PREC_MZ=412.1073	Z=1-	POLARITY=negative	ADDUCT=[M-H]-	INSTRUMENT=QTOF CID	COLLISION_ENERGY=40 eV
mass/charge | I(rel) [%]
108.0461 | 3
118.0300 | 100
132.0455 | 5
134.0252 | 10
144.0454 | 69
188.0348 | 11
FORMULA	C21H20ClN3O4
GROUPS	amide, lactam, benzene ring, piperazine, aryl chloride
SMILES	O=C1Nc2ccccc2OC1CC(=O)N1CCN(C(=O)c2cccc(Cl)c2)CC1
